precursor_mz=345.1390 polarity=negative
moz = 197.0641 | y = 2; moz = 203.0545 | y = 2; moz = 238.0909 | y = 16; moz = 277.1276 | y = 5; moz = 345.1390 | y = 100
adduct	[M-H]-
neutral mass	346.1463
formula	C17H22N4O2S
smiles	Cc1cc(C)c(C)c(S(=O)(=O)NC2CN(c3cnccn3)C2)c1C
instrument	Orbitrap ID-X
collision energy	NCE 20
